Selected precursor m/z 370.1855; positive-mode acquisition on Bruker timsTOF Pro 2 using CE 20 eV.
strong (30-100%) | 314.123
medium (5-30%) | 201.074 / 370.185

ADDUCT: [M+Na]+
NEUTRAL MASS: 347.1957
CANDIDATE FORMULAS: C9H27ClFN9O2 (+0.7 ppm), C17H25N5O3 (+1.6 ppm), C14H26FN5O4 (-1.7 ppm); 23 CHNOPSFCl formulas within 10 ppm
FORMULA: C17H25N5O3
FRAGMENTS: 314.123 C13H17N5NaO3+, 201.074 C8H10N4NaO+
SMILES: Cc1cc(C)n(Cc2nc(C3(NC(=O)OC(C)(C)C)CCC3)no2)n1
NAME: tert-butyl N-(1-{5-[(3,5-dimethyl-1H-pyrazol-1-yl)methyl]-1,2,4-oxadiazol-3-yl}cyclobutyl)carbamate
